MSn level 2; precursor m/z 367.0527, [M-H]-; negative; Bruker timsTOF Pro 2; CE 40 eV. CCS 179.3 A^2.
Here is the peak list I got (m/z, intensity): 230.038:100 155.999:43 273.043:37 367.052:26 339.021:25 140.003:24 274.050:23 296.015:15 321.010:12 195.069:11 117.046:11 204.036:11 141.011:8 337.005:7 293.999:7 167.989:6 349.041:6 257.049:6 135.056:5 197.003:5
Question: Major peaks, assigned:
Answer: 349.041 C16H14ClN2O3S-; 339.021 C14H12ClN2O4S-; 337.005 C14H10ClN2O4S-; 321.010 C14H10ClN2O3S-; 296.015 C13H11ClNO3S-; 293.999 C13H9ClNO3S-; 141.011 C7H6ClO-; 117.046 C7H5N2-
Question: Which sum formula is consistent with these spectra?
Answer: C16H17ClN2O4S
Question: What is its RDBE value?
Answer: 9
Question: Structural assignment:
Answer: c1c(C)c(Cl)cc(S(=O)(=O)Nc2ccccc2C(N)=O)c1OCC
